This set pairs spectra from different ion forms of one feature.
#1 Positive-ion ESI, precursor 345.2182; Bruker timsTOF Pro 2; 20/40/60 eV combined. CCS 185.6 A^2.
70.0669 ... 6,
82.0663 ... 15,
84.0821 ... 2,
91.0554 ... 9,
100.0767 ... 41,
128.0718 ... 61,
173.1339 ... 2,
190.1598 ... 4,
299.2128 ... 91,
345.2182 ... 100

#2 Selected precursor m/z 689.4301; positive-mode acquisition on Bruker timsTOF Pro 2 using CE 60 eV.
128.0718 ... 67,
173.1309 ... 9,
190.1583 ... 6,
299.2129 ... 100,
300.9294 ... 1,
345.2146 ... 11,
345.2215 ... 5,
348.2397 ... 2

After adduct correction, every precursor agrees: 344.2109 from 345.2182 as [M+H]+, 344.2114 from 689.4301 as [2M+H]+.
- What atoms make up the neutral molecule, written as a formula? C20H28N2O3
- Write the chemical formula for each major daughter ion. from the [M+H]+ precursor, 299.2128 C19H27N2O+; 128.0718 C6H10NO2+; 100.0767 C5H10NO+; 91.0554 C7H7+; 82.0663 C5H8N+
- Structure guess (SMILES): C1(C(=O)O)CCCN1CC(=O)NCC1(c2ccccc2)CCCCC1
